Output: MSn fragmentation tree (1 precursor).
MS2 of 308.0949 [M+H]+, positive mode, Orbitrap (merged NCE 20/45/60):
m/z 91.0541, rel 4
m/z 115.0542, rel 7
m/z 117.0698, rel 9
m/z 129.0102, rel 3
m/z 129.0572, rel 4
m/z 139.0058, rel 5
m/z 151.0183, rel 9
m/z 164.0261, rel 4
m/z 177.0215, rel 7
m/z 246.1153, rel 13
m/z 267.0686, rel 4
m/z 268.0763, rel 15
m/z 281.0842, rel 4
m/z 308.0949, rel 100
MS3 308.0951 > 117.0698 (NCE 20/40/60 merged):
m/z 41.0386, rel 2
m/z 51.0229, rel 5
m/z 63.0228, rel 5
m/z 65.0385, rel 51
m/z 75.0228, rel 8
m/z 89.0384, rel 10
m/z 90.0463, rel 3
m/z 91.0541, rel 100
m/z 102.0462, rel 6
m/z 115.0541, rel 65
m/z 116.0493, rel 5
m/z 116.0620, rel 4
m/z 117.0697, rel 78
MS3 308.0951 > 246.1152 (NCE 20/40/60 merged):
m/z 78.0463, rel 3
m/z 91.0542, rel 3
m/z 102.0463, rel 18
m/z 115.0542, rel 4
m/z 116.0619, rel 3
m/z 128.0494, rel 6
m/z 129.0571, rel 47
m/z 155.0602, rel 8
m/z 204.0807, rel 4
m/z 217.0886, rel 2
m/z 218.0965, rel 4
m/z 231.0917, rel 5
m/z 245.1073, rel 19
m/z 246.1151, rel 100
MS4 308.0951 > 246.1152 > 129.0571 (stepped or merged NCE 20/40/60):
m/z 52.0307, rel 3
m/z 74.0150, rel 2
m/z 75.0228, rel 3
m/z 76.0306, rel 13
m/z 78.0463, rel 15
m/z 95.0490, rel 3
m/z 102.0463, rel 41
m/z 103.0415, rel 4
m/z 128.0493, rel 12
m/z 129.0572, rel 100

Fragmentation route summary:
C18H15ClN3+ -(CHClN)-> C17H14N2+
Question: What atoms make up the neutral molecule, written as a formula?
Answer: C18H14ClN3
Question: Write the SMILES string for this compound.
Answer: Cc1ccc(-c2cc(CC#N)n(-c3ccc(Cl)cc3)n2)cc1
